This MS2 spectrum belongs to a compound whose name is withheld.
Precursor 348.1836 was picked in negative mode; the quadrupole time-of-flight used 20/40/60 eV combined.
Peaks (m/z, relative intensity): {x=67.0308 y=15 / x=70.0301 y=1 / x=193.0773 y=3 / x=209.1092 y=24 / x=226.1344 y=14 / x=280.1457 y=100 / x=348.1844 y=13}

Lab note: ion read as [M-H]-, so M = 348.1836 + 1.0073 = 349.1909 Da.
Mass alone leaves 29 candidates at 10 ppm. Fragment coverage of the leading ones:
C20H23N5O +1.8 ppm, 100%
C12H27N7O3S +3.6 ppm, 100%
C15H23F4N5 +5.5 ppm, 74%
C14H28ClN5O3 +8.0 ppm, 83%
C13H28N5O4P +8.5 ppm, 98%
Rather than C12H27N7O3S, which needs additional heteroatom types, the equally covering C20H23N5O is selected (+1.8 ppm, RDBE 12).
Candidate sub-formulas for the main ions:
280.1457 C17H18N3O-, loss of C3H4N2
226.1344 C14H16N3-, loss of C6H6N2O
209.1092 C14H13N2-, loss of C6H9N3O
67.0308 C3H3N2-, loss of C17H19N3O
Parts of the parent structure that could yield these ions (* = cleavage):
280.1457 *CCC(=O)N1CCCCC1c1nc(-c2ccccc2)c[nH]1
226.1344 *N1CCCCC1c1nc(-c2ccccc2)c[nH]1
209.1092 *CCCCC(*)c1nc(-c2ccccc2)c[nH]1
67.0308 *n1ccnc1
It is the C20H23N5O compound drawn as O=C(CCn1ccnc1)N1CCCCC1c1nc(-c2ccccc2)c[nH]1.
